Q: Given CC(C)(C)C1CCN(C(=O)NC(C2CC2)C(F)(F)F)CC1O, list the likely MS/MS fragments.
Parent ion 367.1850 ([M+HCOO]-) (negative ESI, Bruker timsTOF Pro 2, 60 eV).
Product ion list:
68.9958:100[CF3-] 107.0599:11 122.0268:13 123.0805:7 135.0551:6 138.1300:35[C9H16N-] 144.0282:11 145.0304:9 152.1110:10 154.1235:78[C9H16NO-] 164.0299:9 165.0349:8 179.0613:11 182.1176:10 192.0350:6 263.1554:7
Ion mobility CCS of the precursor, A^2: 180.6
